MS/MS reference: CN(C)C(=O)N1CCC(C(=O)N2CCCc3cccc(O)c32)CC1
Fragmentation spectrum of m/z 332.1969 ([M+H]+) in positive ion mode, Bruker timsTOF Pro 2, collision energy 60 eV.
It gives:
             m/z (Th)    Relative intensity            assignment
=================================================================
              72.0450                    94               C3H6NO+
              84.0814                    37               C5H10N+
              92.0507                    63                C6H6N+
             117.0586                    26                C8H7N+
             122.0591                    64               C7H8NO+
             130.0657                    66                C9H8N+
             131.0504                    53                C9H7O+
             133.0541                    38               C8H7NO+
             148.0390                    24              C8H6NO2+
             148.0756                   100              C9H10NO+
             160.0762                    66             C10H10NO+
CCS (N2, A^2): 177.7
